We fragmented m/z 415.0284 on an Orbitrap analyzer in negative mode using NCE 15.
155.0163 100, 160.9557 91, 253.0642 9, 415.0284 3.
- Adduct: [M-H]-
- Which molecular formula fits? C17H18Cl2N2O4S
- What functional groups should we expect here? amide; sulfonamide; benzene ring; aryl chloride
- What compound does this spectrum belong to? N'-[4-(2,4-dichlorophenoxy)butanoyl]-4-methylbenzenesulfonohydrazide
- Enter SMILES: Cc1ccc(S(=O)(=O)NNC(=O)CCCOc2ccc(Cl)cc2Cl)cc1
